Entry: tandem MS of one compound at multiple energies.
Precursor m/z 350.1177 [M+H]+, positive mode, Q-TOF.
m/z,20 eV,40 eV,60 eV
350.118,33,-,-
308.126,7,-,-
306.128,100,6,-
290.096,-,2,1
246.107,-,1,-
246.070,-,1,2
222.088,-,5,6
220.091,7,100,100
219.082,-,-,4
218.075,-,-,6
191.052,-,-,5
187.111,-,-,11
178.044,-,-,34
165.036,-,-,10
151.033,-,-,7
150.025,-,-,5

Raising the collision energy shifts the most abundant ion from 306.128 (C15H20N3O2S+) to 220.091 (C11H14N3S+).
Q: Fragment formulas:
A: 306.128 C15H20N3O2S+; 220.091 C11H14N3S+; 178.044 C8H8N3S+
Q: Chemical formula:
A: C16H19N3O4S
Q: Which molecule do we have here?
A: 2-methoxy-2-methyl-2-{[2-(pyrrolidin-1-yl)-1,3-benzothiazol-6-yl]carbamoyl}acetic acid
Q: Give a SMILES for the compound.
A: COC(C)(C(=O)O)C(=O)Nc1ccc2nc(N3CCCC3)sc2c1
